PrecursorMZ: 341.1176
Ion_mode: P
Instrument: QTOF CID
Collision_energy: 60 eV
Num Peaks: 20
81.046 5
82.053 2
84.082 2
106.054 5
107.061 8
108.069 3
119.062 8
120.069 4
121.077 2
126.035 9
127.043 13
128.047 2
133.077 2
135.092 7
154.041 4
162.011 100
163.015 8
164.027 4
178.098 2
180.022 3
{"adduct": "[M+H]+", "formula": "C18H17ClN4O", "fragments": "162.011 C9H5ClN+, 127.043 C9H5N+, 126.035 C9H4N+", "smiles": "c1ccc2c(Cl)cc(C(=O)N3CCCCC3c3ncc[nH]3)nc2c1"}
